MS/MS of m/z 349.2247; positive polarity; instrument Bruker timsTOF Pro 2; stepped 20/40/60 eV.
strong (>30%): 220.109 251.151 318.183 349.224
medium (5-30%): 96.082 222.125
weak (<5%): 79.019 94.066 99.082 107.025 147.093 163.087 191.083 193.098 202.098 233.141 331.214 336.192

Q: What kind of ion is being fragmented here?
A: [M+H]+
Q: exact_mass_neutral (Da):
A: 348.2161
Q: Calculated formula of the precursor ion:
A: C18H29N4O3+
Q: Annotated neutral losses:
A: CH5N (methylamine) to 318.183
Q: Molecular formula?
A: C18H28N4O3
Q: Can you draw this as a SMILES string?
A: CNC(=O)c1cc2n(n1)CC1(CCN(C(=O)CC(C)(C)C)CC1)OC2
